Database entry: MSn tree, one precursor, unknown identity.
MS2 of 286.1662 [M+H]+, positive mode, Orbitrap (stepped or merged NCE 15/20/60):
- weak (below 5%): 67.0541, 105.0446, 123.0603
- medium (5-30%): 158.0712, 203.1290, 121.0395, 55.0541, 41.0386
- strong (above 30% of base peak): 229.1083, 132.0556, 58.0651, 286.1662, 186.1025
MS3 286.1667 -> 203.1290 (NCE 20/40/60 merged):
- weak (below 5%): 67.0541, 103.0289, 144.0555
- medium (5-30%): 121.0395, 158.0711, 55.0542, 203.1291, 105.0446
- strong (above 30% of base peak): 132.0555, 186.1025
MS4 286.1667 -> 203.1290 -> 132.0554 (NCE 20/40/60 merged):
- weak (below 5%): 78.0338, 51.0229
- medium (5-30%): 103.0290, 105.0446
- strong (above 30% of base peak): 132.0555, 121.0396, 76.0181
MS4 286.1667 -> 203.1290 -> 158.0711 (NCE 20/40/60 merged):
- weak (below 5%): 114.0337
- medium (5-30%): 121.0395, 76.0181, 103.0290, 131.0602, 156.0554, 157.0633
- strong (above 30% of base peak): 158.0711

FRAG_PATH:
C15H20N5O+ -(C4H5NO)-> C11H15N4+ -(C4H9N)-> C7H6N3+
C15H20N5O+ -(C4H5NO)-> C11H15N4+ -(C2H7N)-> C9H8N3+
1. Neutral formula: C15H19N5O
2. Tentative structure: N#Cc1ccc(N2CCC(NC(=O)NC3CC3)CC2)nc1
